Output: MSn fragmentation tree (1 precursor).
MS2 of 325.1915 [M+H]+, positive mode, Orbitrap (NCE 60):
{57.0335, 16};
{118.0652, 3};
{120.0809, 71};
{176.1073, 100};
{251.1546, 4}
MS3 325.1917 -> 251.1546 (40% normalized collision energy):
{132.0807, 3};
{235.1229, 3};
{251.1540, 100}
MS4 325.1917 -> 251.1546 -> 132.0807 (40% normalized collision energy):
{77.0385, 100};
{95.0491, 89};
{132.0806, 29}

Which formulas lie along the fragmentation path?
C20H25N2O2+ -(C3H6O2)-> C17H19N2+ -(C8H9N)-> C9H10N+
1. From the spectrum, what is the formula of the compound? C20H24N2O2
2. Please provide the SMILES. CCC(=O)N(CCN(C(=O)CC)c1ccccc1)c1ccccc1
